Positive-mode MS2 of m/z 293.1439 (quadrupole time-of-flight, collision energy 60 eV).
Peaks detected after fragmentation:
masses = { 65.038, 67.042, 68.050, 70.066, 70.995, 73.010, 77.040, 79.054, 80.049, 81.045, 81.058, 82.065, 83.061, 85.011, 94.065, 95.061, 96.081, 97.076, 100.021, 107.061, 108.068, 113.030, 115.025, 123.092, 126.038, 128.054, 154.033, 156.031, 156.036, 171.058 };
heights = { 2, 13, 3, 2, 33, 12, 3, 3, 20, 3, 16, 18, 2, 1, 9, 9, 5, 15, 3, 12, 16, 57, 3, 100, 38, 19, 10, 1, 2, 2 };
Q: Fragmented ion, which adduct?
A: [M+H]+
Q: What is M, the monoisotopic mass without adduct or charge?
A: 292.1358
Q: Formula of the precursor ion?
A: C14H21N4OS+
Q: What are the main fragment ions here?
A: 126.038 C6H8NS+, 123.092 C7H11N2+, 113.030 C5H7NS+
Q: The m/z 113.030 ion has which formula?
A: C5H7NS+
Q: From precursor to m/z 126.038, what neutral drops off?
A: C8H13N3O
Q: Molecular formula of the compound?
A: C14H20N4OS
Q: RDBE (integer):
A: 7
Q: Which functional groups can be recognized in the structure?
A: amide; pyrazole; thiazole
Q: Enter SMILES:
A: CCc1nc(C)c(C(=O)NC(C)c2cnn(C)c2C)s1
